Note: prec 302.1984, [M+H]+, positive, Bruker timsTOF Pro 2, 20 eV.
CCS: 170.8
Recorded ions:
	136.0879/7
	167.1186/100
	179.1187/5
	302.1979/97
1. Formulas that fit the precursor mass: C13H24FN5O2 (-0.9 ppm), C16H23N5O (+2.9 ppm), C16H31NS2 (+4.4 ppm), C15H27NO5 (+7.3 ppm), C13H27N5OS (-8.3 ppm); 10 CHNOPSFCl formulas within 10 ppm
2. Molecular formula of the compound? C16H23N5O
3. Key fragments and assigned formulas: 179.1187 C10H15N2O+; 167.1186 C9H15N2O+; 136.0879 C7H10N3+
4. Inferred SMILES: Cn1ccnc1C1OCCCC1CNc1ncc(C)c(C)n1
